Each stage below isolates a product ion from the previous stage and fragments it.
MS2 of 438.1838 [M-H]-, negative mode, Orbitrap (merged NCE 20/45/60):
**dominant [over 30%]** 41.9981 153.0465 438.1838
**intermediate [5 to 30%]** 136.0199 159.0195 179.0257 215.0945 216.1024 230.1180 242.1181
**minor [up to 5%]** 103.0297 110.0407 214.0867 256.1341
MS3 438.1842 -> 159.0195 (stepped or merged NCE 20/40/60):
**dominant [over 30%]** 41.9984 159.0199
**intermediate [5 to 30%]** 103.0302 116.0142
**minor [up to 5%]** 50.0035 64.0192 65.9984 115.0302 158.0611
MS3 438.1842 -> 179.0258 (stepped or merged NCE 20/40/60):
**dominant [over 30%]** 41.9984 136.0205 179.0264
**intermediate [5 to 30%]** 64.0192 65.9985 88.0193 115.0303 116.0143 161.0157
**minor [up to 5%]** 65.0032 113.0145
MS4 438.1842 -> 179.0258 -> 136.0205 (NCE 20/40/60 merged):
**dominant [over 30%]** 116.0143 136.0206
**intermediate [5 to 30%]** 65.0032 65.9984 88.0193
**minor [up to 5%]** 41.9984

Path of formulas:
C24H25FN3O4- -(C16H22FNO2)-> C8H3N2O2-
C24H25FN3O4- -(C16H21NO2)-> C8H4FN2O2- -(CHNO)-> C7H3FNO-
FORMULA	C24H26FN3O4
SMILES	CC1c2cc3c(cc2C2(CCCC2)CN1C(=O)Nc1ccc(F)c(C(N)=O)c1)OCCO3
